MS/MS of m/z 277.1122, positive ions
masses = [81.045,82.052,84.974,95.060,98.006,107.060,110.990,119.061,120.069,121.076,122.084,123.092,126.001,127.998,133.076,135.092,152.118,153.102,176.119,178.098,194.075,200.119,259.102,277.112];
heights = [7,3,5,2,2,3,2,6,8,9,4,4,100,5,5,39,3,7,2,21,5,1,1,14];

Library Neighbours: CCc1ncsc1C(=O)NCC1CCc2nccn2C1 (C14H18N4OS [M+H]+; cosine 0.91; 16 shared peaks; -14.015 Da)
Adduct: [M+H]+
Formula: C13H16N4OS
Precursor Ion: C13H17N4OS+
Fragments: 178.098 C9H12N3O+; 135.092 C8H11N2+; 133.076 C8H9N2+; 126.001 C5H4NOS+; 121.076 C7H9N2+; 120.069 C7H8N2+; 119.061 C7H7N2+; 81.045 C4H5N2+
Name: N-({5H,6H,7H,8H-imidazo[1,2-a]pyridin-6-yl}methyl)-3-methyl-1,2-thiazole-4-carboxamide
Smiles: Cc1nscc1C(=O)NCC1CCc2nccn2C1
Instrument: Bruker timsTOF Pro 2
Collision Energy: 40 eV
Ccs: 166.1
